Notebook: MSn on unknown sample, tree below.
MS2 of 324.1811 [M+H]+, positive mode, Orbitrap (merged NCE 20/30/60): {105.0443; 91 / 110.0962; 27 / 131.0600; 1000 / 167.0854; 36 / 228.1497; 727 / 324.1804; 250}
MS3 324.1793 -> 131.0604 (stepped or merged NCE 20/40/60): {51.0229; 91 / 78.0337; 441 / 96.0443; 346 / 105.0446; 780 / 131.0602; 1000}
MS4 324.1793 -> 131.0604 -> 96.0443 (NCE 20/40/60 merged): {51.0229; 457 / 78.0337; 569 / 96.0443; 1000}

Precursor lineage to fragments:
C18H22N5O+ -(C10H15N3O)-> C8H7N2+
Based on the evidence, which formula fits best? C18H21N5O
Suggested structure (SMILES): c1ccn2cc(CN3CCC(COc4cnccn4)CC3)nc2c1
